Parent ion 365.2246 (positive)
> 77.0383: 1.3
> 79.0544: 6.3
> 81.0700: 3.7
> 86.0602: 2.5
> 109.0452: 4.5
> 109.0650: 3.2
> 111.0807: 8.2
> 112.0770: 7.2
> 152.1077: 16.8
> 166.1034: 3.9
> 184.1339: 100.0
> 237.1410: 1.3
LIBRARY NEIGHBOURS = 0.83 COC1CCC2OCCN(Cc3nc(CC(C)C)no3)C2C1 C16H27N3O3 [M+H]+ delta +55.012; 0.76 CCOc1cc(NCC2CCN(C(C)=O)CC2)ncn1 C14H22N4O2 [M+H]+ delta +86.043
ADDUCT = [M+H]+
CANDIDATE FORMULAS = C22H33ClO2 (+1.1 ppm), C20H29FN2O3 (+3.0 ppm), C20H32N2O2S (-3.1 ppm), C18H29ClN6 (+8.5 ppm); 35 CHNOPSFCl formulas within 10 ppm
FORMULA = C20H29FN2O3
PRECURSOR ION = C20H30FN2O3+
FRAGMENTS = 184.1339 C10H18NO2+, 112.0770 C6H10NO+, 111.0807 C7H11O+, 109.0452 C7H6F+, 79.0544 C6H7+
DIAGNOSTIC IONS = 109.0452 = fluorobenzyl
SMILES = CCN(Cc1cccc(F)c1)C(=O)CN1CCOC2CCC(OC)CC21
NAME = N-ethyl-N-[(3-fluorophenyl)methyl]-2-(6-methoxy-octahydro-2H-1,4-benzoxazin-4-yl)acetamide
INSTRUMENT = Bruker timsTOF Pro 2
COLLISION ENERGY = 40 eV
CCS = 186.3
